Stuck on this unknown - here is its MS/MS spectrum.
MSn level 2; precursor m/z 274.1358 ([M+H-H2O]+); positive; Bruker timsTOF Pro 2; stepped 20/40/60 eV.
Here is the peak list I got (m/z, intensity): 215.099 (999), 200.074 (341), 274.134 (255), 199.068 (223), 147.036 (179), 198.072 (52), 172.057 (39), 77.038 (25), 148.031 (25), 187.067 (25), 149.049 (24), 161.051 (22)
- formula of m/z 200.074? C12H9FN2+
- Deduce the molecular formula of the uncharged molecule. C15H18FN3O2
- Resolved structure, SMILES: CNC(=O)CC1(O)CCCN(c2ccc(F)cc2C#N)C1
